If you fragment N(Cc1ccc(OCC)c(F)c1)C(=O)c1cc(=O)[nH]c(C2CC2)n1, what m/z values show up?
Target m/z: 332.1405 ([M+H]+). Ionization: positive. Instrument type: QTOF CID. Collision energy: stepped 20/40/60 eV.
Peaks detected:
Masse 77.0391 Int. 72 C6H5+
Masse 105.0340 Int. 62 C7H5O+
Masse 125.0401 Int. 999 C7H6FO+
Masse 153.0716 Int. 495 C9H10FO+
Collision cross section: 188.7
